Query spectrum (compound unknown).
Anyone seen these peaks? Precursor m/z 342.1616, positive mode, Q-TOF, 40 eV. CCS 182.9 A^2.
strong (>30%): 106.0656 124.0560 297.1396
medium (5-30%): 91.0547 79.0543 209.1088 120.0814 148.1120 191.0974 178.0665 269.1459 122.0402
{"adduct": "[M+H]+", "neutral_mass": "341.1540", "precursor_ion": "C19H21FN3O2+", "fragments": "297.1396 C18H18FN2O+, 209.1088 C11H14FN2O+, 191.0974 C11H12FN2+, 148.1120 C10H14N+, 124.0560 C7H7FN+, 106.0656 C7H8N+, 91.0547 C7H7+, 79.0543 C6H7+", "diagnostic_ions": "91.0547 = benzyl/tropylium", "formula": "C19H20FN3O2", "groups": "amide; lactam; primary amine; benzene ring; aryl fluoride", "smiles": "CN(C(=O)C(N)c1ccccc1)C1CCN(c2ccccc2F)C1=O"}
